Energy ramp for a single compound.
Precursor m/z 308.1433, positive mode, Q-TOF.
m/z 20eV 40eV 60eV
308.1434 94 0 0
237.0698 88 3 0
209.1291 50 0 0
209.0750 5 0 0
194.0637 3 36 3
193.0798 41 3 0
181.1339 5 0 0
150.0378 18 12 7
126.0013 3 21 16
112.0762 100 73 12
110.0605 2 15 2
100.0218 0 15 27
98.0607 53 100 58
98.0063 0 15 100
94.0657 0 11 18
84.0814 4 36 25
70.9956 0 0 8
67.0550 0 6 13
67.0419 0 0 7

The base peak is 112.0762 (C6H10NO+) when the collision energy is low and 98.0063 (C4H4NS+) when it is high.
State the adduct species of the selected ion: [M+H]+. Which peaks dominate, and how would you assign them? 237.0698 C11H13N2O2S+, 209.1291 C11H17N2O2+, 194.0637 C10H12NOS+, 193.0798 C10H13N2S+, 150.0378 C8H8NS+, 126.0013 C5H4NOS+, 112.0762 C6H10NO+, 110.0605 C6H8NO+. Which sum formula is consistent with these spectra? C15H21N3O2S. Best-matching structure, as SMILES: O=C(Nc1ccsc1)C1CCN(C(=O)N2CCCC2)CC1. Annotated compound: 1-(pyrrolidine-1-carbonyl)-N-(thiophen-3-yl)piperidine-4-carboxamide.
